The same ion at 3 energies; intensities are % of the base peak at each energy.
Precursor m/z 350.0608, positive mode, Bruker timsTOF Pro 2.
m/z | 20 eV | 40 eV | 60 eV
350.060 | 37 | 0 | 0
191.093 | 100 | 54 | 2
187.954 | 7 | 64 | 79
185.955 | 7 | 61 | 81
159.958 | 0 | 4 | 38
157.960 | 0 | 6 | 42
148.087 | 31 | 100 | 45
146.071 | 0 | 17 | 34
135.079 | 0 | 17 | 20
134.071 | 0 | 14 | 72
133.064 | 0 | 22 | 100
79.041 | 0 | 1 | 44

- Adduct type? [M+H]+
- Major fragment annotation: 191.093 C9H11N4O+; 185.955 C6H5BrNO+; 157.960 C5H5BrN+; 148.087 C8H10N3+; 146.071 C8H8N3+; 134.071 C7H8N3+; 79.041 C5H5N+
- Predicted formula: C14H16BrN5O
- Which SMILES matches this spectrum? Cn1cc(Br)cc1C(=O)N1CCCC1c1ccc(N)nn1
